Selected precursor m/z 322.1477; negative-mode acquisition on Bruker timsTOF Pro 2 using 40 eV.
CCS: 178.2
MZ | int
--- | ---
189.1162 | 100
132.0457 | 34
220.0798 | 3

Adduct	[M-H]-
Neutral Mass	323.1555
Formula	C17H25NO3S
Fragments	220.0798 C12H14NOS-, 189.1162 C12H15NO-, 132.0457 C8H6NO-
Groups	amide, benzene ring
Smiles	CC(C)(C)C(=O)Nc1cccc(CS(=O)C2CCOCC2)c1
